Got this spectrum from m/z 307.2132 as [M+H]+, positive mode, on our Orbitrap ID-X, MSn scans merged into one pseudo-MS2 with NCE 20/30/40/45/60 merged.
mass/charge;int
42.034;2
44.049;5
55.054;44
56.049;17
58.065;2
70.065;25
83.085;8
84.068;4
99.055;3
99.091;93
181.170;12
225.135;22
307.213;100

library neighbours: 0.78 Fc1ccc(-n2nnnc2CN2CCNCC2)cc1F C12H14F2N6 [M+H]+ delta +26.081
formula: C16H26N4O2
fragments: 99.091 C5H11N2+, 70.065 C4H8N+, 55.054 C4H7+
smiles: C1CN(CC2(C)CCC2)CCN1CC(=O)Nc1cc(C)on1
